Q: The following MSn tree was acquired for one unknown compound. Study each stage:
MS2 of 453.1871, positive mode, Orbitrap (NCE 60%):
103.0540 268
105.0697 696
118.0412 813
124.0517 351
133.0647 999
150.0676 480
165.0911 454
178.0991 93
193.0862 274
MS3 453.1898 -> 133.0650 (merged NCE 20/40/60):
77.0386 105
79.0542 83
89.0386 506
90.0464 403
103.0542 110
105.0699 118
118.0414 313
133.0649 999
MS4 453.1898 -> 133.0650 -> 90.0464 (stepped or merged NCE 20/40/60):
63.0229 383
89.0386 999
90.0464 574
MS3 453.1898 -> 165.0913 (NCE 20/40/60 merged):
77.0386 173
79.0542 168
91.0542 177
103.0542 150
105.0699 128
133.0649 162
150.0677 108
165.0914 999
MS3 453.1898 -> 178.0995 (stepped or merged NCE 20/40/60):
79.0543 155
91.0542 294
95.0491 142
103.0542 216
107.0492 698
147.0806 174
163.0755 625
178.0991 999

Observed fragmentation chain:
C24H30NaO7+ -(C15H21NaO6)-> C9H9O+ -(C2H3O)-> C7H6+
C24H30NaO7+ -(C14H17NaO5)-> C10H13O2+
C24H30NaO7+ -(C13H16NaO5)-> C11H14O2+
Ion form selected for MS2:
[M+Na]+
Formula:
C24H30O7
Assign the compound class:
Benzene and substituted derivatives / Benzyloxycarbonyls
Which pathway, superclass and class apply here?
Shikimates and Phenylpropanoids; Lignans; Neolignans
Q: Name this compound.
Maceneolignan H
Structural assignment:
C=CCc1cc(OC)c(OC(C)C(OC(C)=O)c2ccc(OC)c(OC)c2)c(OC)c1
